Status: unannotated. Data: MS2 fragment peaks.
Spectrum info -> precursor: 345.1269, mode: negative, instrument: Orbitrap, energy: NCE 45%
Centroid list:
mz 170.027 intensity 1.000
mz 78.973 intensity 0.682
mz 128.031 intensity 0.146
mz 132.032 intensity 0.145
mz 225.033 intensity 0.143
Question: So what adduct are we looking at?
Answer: [M-H]-
Question: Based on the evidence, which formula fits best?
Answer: C18H22N2O3S
Question: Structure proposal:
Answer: c1cccc(C(CC)C(=O)NCCc2ccc(S(N)(=O)=O)cc2)c1
